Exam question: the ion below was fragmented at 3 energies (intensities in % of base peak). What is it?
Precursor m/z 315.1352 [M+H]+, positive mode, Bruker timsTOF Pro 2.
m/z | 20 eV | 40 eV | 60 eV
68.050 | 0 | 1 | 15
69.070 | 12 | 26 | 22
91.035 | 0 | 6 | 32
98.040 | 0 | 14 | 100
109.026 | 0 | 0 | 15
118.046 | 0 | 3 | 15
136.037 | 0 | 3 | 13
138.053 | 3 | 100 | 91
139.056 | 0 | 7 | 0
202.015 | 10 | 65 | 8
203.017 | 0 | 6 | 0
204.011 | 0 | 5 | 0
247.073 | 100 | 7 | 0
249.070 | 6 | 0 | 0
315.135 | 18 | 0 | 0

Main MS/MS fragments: 247.073 C7H14F3N2O2S+, 202.015 C5H7F3NO2S+, 138.053 C5H7F3N+, 136.037 C5H5F3N+, 118.046 C5H6F2N+, 109.026 C4H4F3+, 91.035 C4H5F2+, 69.070 C5H9+
Assigned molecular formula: C12H21F3N2O2S
Assigned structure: O=S(=O)(C1CN(CC=C(C)C)CC1C(F)(F)F)N(C)C
